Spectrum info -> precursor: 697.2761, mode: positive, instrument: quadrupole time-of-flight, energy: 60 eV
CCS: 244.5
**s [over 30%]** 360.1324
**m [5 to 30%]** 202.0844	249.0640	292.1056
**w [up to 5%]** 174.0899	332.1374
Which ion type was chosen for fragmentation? [2M+Na]+
Molecular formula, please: C19H19N3O3
Groups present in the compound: amide, benzene ring, piperidine, furan
Structure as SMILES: o1nc(-c2cc3ccccc3o2)nc1C1CCCN(C(=O)C2CC2)C1
